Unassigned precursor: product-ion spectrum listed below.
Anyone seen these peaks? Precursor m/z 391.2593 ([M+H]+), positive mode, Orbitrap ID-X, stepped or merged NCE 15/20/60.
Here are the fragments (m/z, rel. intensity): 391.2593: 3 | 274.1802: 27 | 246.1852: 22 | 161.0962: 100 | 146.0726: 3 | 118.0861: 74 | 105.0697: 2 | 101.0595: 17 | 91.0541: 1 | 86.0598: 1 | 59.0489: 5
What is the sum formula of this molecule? C22H34N2O4. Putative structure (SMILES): COC(=O)CCCNC(=O)C(CC(C)C)NC(=O)c1ccc(C(C)(C)C)cc1.
